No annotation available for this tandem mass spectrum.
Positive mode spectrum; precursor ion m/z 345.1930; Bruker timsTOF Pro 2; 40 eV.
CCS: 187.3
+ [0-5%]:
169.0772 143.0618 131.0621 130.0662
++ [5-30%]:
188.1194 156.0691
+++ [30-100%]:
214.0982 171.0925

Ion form [M+H]+; neutral M computed as 345.1930 - 1.0073 = 344.1857.
42 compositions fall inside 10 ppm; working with C18H24N4O3 (+2.6 ppm; RDBE 9).
Working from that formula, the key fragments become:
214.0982 C12H12N3O+, loss of C6H13NO2
188.1194 C11H14N3+, loss of C7H11NO3
171.0925 C11H11N2+, loss of C7H14N2O3
169.0772 C11H9N2+, loss of C7H16N2O3
156.0691 C10H8N2+, loss of C8H17N2O3
The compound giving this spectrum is 3-[(1-cyclopropyl-1H-1,3-benzodiazol-2-yl)methyl]-1-[(4-hydroxyoxan-4-yl)methyl]urea, C18H24N4O3, SMILES O=C(NCc1nc2ccccc2n1C1CC1)NCC1(O)CCOCC1.
